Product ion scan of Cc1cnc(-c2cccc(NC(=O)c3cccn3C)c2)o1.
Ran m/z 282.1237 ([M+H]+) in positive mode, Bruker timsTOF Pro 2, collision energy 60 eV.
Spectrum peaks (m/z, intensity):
│ # │ M/Z │ INTENSITY │ label │
│ 1 │ 67.0419 │ 23 │ C4H5N+ │
│ 2 │ 77.0388 │ 10 │ C6H5+ │
│ 3 │ 78.0341 │ 6 │ C5H4N+ │
│ 4 │ 80.0496 │ 52 │ C5H6N+ │
│ 5 │ 82.0652 │ 42 │ C5H8N+ │
│ 6 │ 90.0343 │ 25 │ C6H4N+ │
│ 7 │ 103.0546 │ 13 │  │
│ 8 │ 104.0501 │ 5 │ C7H6N+ │
│ 9 │ 108.0450 │ 100 │ C6H6NO+ │
│ 10 │ 118.0294 │ 24 │ C7H4NO+ │
│ 11 │ 130.0660 │ 3 │ C9H8N+ │
│ 12 │ 131.0619 │ 3 │ C8H7N2+ │
│ 13 │ 132.0455 │ 4 │  │
│ 14 │ 146.0240 │ 10 │  │
│ 15 │ 146.0605 │ 4 │ C9H8NO+ │
│ 16 │ 147.0672 │ 5 │  │
Collision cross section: 171.3
